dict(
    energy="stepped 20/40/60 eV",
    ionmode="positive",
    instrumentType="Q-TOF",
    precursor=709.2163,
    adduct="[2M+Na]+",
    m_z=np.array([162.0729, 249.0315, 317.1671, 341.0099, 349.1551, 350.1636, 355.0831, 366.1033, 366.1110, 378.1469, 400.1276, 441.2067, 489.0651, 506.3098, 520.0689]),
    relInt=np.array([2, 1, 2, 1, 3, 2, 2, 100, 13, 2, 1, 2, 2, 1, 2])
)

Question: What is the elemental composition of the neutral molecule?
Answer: C15H16F3N3O3
Question: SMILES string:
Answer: O=C(c1ccoc1)N1CCC(c2nc(CCC(F)(F)F)no2)CC1
